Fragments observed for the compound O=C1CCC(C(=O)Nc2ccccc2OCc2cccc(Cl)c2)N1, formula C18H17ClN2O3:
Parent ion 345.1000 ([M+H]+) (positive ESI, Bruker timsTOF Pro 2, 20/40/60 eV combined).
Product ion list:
s over 30%: 125.0161 234.0684 | m 5 to 30%: 84.0448 208.0527 89.0391 122.0608
Collision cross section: 171.7
